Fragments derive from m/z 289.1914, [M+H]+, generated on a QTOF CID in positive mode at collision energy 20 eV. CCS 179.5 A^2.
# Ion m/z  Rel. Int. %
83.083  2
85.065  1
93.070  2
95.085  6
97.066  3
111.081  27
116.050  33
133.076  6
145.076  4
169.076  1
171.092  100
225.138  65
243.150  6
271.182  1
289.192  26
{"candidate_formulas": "C10H24N8S (-1.2 ppm), C17H24N2O2 (+1.2 ppm), C12H24F4N2O (+5.7 ppm), C10H21FN8O (+6.6 ppm), C15H23F3N2 (+9.7 ppm); 10 CHNOPSFCl formulas within 10 ppm", "formula": "C17H24N2O2", "name": "4-({[(3-ethoxy-1-hydroxy-2,2-dimethylcyclobutyl)methyl]amino}methyl)benzonitrile", "smiles": "CCOC1CC(O)(CNCc2ccc(C#N)cc2)C1(C)C"}
